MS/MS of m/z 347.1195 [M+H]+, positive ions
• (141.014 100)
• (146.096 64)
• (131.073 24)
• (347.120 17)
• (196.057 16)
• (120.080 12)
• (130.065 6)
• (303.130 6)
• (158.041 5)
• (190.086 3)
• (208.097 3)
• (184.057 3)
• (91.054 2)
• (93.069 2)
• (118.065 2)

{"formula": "C18H16F2N2O3", "smiles": "Cc1ccc(N2CC(CNC(=O)c3c(F)cccc3F)OC2=O)cc1", "instrument": "Orbitrap ID-X", "collision_energy": "stepped or merged NCE 20/30/60"}
